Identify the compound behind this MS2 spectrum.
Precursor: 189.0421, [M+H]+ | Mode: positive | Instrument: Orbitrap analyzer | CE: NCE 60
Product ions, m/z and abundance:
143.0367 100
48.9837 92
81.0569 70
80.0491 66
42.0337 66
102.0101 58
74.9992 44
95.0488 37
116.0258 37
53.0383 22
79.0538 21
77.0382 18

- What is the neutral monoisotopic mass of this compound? 188.0353
- Report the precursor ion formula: C7H10ClN2O2+
- What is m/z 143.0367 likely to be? C6H8ClN2+
- Predicted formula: C7H9ClN2O2
- rdbe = 4
- Functional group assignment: carboxylic acid, pyrazole, aryl chloride
- Structure, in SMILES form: Cc1nn(CC(=O)O)c(C)c1Cl
